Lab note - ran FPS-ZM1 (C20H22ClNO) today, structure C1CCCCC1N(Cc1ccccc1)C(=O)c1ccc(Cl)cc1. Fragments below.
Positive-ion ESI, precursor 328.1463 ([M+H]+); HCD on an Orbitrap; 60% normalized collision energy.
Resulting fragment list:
s (>30%): m/z 91.054
m (5-30%): m/z 55.054 138.994
